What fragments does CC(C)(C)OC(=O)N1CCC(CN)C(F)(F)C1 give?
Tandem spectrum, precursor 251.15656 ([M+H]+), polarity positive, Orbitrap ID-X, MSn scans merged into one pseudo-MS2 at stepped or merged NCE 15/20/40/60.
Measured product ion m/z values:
195.09371=100.0; 178.06728=33.2; 155.08125=10.8; 151.10396=2.6; 137.07078=2.6; 134.07740=26.2; 131.09771=2.8; 114.07114=4.1; 111.09150=2.5; 102.07118=3.7; 94.06492=14.1; 85.04460=9.2; 67.05403=4.7; 65.03844=2.2; 59.02904=4.2; 57.06959=5.9
